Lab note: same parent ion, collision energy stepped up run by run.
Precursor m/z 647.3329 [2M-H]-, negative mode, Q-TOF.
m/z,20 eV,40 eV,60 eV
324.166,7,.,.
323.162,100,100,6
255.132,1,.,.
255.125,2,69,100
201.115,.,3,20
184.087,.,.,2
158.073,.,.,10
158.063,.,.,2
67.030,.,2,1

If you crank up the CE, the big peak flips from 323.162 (C17H19N6O-) to 255.125 (C14H15N4O-).
Q: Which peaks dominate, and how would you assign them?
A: 323.162 C17H19N6O-, 255.125 C14H15N4O-, 201.115 C11H13N4-
Q: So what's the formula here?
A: C17H20N6O
Q: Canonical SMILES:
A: O=C(CCn1cccn1)N1CCN(c2nc3ccccc3[nH]2)CC1
